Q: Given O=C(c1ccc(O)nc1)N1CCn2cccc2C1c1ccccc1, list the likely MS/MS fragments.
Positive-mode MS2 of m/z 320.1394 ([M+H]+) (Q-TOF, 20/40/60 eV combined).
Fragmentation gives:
moz: 91.0550, relInt: 11, ann: C7H7+
moz: 94.0293, relInt: 9, ann: C5H4NO+
moz: 122.0243, relInt: 34, ann: C6H4NO2+
moz: 165.0670, relInt: 17, ann: C8H9N2O2+
moz: 197.1081, relInt: 100, ann: C13H13N2+
moz: 199.1222, relInt: 8, ann: C13H15N2+
moz: 320.1395, relInt: 13, ann: C19H18N3O2+
